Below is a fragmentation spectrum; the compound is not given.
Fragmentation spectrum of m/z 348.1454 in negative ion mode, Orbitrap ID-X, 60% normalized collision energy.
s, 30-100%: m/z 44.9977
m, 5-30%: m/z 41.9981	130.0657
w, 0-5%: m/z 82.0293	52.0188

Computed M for [M+HCOO]-: 348.1454 - 44.9982 = 303.1472
13 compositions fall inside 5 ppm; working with C17H21NO4 (+0.5 ppm; RDBE 8).
What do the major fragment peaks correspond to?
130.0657 C9H8N-, loss of C9H14O6
82.0293 C4H4NO-, loss of C14H18O5
52.0188 C3H2N-, loss of C15H20O6
44.9977 CHO2-, loss of C17H21NO4
41.9981 CNO-, loss of C17H22O5; cyanate
ID: O=C1OC(C(=O)NCC2(O)CCCCC2)Cc2ccccc21  FORMULA: C17H21NO4
